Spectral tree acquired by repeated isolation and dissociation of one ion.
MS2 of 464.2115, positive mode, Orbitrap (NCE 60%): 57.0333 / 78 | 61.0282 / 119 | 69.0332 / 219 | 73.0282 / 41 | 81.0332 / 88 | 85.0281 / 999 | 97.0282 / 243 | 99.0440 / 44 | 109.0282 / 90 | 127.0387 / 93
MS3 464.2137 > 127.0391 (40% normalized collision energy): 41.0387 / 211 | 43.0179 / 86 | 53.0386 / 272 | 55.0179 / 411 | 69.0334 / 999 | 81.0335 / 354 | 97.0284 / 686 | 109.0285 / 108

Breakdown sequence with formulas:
C20H34NO11+ -(C14H27NO8)-> C6H7O3+
1. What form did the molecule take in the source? [M+NH4]+
2. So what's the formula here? C20H30O11
3. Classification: Carbohydrates and carbohydrate conjugates
4. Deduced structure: c1ccccc1CCOC1OC(CO)C(O)C(O)C1OC1OC(CO)C(O)C(O)C1O
5. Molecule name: Phenethyl sophoroside
